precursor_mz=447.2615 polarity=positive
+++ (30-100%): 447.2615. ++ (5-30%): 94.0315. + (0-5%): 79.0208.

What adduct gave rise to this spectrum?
[M+H]+
What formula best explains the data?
C24H30N8O
Instrument:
Orbitrap ID-X
Energy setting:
20% (normalized)
